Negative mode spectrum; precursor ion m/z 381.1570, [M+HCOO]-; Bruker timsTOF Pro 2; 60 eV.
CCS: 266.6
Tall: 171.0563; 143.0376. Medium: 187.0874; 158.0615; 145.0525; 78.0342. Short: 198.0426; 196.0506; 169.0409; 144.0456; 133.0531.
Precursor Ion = C20H21N4O4-
Fragments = 187.0874 C11H11N2O-; 171.0563 C10H7N2O-; 158.0615 C10H8NO-; 144.0456 C9H6NO-; 78.0342 C5H4N-
Formula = C19H20N4O2
Groups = methoxy; urea; benzene ring; pyridine
Smiles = COc1cc(CNC(=O)NC(C)c2ccncc2)c2ccccc2n1
Name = 3-[(2-methoxyquinolin-4-yl)methyl]-1-[1-(pyridin-4-yl)ethyl]urea
